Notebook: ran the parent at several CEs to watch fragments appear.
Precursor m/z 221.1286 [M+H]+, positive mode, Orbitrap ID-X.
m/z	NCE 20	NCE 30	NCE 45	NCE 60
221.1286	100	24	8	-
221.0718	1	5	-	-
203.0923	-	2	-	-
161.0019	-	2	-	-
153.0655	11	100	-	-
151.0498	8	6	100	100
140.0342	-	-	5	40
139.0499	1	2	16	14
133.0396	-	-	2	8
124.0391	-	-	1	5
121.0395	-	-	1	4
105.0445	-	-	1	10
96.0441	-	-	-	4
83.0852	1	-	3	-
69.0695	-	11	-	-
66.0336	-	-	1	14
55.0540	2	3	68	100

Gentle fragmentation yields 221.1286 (C12H17N2O2+) as the main ion, while stronger fragmentation makes 151.0498 (C7H7N2O2+) the main ion.
- Formula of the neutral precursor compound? C12H16N2O2
- Connectivity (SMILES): CCC1CCCN1c1cc(C(=O)O)ccn1
